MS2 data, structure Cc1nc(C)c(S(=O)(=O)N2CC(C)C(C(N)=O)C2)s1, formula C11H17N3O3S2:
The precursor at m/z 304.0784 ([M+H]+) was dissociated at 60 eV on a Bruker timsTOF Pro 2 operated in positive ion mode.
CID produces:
INTENSE (above 30% of base peak):
113.030 70.995 114.038 72.003 84.081
MODERATE (5-30%):
112.022 82.065 80.050
CCS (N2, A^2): 161.1
